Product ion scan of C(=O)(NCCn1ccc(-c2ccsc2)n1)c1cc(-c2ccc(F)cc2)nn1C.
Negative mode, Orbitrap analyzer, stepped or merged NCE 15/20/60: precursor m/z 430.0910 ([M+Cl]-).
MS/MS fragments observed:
strong (>30%): 149.0180 394.1139
medium (5-30%): 54.0347 430.0906
